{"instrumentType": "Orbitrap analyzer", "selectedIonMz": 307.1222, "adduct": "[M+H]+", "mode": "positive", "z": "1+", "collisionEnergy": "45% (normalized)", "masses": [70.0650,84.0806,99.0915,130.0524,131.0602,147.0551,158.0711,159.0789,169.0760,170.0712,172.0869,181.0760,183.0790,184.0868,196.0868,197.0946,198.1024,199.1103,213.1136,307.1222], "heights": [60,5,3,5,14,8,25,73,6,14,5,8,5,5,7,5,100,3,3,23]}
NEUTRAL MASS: 306.1150
PRECURSOR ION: C14H19N4O2S+
FRAGMENTS: 198.1024 C12H12N3+; 159.0789 C9H9N3+; 158.0711 C9H8N3+; 131.0602 C8H7N2+; 70.0650 C4H8N+
DIAGNOSTIC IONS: 70.0650 = pyrrolinium (proline/pyrrolidine immonium)
FORMULA: C14H18N4O2S
RDBE: 8
GROUPS: sulfonamide, benzene ring, pyrrolidine
SMILES: CN(C1CCN(c2cnc3ccccc3n2)C1)S(C)(=O)=O
